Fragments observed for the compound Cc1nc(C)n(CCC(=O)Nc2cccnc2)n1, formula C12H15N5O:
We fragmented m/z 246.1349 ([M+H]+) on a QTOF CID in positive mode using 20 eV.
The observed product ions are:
mass = [149.0719, 98.0720, 246.1352, 152.0830, 121.0404, 95.0609]
I = [1000, 192, 180, 109, 47, 30]
CCS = 159.3
